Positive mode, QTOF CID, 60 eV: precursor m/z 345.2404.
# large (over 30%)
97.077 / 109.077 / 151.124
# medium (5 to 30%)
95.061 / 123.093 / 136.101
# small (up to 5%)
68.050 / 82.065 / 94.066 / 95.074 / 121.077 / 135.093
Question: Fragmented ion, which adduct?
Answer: [M+H]+
Question: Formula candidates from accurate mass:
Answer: C18H28N6O (+1.9 ppm), C16H33N4O2P (-2.9 ppm), C15H32N6OS (-7.9 ppm), C19H33FO4 (-9.2 ppm); 18 CHNOPSFCl formulas within 10 ppm
Question: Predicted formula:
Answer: C18H28N6O
Question: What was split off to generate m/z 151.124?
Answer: C9H14N4O
Question: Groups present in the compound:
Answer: methoxy, tertiary amine, piperazine, pyrazole
Question: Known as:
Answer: 2-{4-[(3-tert-butyl-1-methyl-1H-pyrazol-4-yl)methyl]piperazin-1-yl}-6-methoxypyrazine
Question: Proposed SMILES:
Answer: COc1cncc(N2CCN(Cc3cn(C)nc3C(C)(C)C)CC2)n1
